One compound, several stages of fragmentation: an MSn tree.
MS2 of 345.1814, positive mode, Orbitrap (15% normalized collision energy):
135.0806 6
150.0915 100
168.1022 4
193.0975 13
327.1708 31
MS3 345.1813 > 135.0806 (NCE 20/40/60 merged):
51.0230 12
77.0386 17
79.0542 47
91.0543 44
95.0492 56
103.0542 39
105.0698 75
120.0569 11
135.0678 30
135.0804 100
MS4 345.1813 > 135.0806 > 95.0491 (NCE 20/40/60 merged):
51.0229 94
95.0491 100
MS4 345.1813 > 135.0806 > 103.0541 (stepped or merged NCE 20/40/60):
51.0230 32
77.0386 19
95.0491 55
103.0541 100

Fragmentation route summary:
C19H25N2O4+ -(C10H14N2O3)-> C9H11O+ -(C3H4)-> C6H7O+
C19H25N2O4+ -(C10H14N2O3)-> C9H11O+ -(CH4O)-> C8H7+
Q: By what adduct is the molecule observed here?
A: [M+H]+
Q: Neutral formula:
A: C19H24N2O4
Q: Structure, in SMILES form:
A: COc1cccc(C(O)CNC(=O)NC(C)c2cccc(OC)c2)c1
